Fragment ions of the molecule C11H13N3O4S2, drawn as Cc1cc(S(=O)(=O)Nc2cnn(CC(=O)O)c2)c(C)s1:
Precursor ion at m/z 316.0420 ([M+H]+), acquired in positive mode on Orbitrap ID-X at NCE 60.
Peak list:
mz:58.0284 int:999
mz:86.0232 int:442
mz:111.0258 int:251 (C6H7S+)
mz:96.0552 int:209 (C4H6N3+)
mz:67.0538 int:192
mz:69.0443 int:185 (C3H5N2+)
mz:112.0501 int:151 (C4H6N3O+)
mz:127.0207 int:120
mz:76.0389 int:105
mz:135.0547 int:100
mz:98.0180 int:96 (C5H6S+)
mz:95.0486 int:83
mz:68.0366 int:82 (C3H4N2+)
mz:56.0366 int:78
mz:140.0450 int:71 (C5H6N3O2+)
mz:174.9881 int:65 (C6H7O2S2+)
mz:78.0460 int:51
mz:97.0103 int:46 (C5H5S+)
mz:57.0444 int:46
mz:41.0258 int:45
